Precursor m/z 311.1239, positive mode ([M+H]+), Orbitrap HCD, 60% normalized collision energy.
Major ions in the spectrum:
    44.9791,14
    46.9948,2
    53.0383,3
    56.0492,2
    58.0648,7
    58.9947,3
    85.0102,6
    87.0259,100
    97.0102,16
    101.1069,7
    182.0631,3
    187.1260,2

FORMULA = C15H22N2OS2
SMILES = O=C(Cc1ccsc1)N1CCCN(C2CCSC2)CC1
